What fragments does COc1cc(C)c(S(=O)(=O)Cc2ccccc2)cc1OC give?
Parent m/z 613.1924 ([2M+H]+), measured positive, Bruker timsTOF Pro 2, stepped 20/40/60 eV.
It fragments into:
91.054(93) C7H7+
195.081(14)
199.041(57) C9H11O3S+
211.113(20)
212.117(14)
228.116(18)
242.129(100)
243.139(42)
307.100(89) C16H19O4S+
